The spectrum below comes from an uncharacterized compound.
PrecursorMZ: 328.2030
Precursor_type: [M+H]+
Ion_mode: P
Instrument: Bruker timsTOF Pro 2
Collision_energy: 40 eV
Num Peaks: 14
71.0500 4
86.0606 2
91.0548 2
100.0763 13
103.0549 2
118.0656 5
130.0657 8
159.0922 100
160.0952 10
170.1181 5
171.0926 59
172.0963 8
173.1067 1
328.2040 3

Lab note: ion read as [M+H]+, so M = 328.2030 - 1.0073 = 327.1957 Da.
Accurate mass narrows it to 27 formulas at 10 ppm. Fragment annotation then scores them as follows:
C19H25N3O2 +3.2 ppm, 92%
C9H23F2N9O2 +4.4 ppm, 92%
C12H22FN9O +7.9 ppm, 67%
Rather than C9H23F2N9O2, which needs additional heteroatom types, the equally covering C19H25N3O2 is selected (+3.2 ppm, RDBE 9).
Peak-by-peak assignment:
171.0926 C11H11N2+, loss of C8H15NO2
170.1181 C9H16NO2+, loss of C10H10N2
159.0922 C10H11N2+, loss of C9H15NO2
100.0763 C5H10NO+, loss of C14H16N2O; methylene-morpholinium
71.0500 C4H7O+, loss of C15H19N3O
Structural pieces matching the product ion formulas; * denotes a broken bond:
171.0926 *Cc1cnc(C)n1-c1ccccc1
170.1181 *CN1CCOC(C2CCCO2)C1
159.0922 *c1cnc(C)n1-c1ccccc1
100.0763 *CN1CCOC(*)C1
These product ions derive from Cc1ncc(CN2CCOC(C3CCCO3)C2)n1-c1ccccc1, molecular formula C19H25N3O2.
